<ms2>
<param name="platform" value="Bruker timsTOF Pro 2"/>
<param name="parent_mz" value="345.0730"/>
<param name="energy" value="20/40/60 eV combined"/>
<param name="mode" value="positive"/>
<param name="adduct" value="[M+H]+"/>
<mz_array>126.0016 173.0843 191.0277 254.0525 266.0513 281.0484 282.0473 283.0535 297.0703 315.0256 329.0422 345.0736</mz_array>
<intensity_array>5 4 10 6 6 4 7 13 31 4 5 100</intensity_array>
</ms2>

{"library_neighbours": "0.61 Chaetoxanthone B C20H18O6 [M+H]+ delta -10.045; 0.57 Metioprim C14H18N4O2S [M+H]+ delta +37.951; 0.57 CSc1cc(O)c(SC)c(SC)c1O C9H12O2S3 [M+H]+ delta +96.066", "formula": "C17H16N2O2S2", "precursor_ion": "C17H17N2O2S2+", "fragments": "297.0703 C16H13N2O2S+; 283.0535 C15H11N2O2S+; 191.0277 C9H7N2OS+", "smiles": "COc1ccc(C=C(C)c2nc3sccc3c(=O)[nH]2)cc1SC", "name": "2-{1-[4-methoxy-3-(methylsulfanyl)phenyl]prop-1-en-2-yl}-3H,4H-thieno[2,3-d]pyrimidin-4-one"}
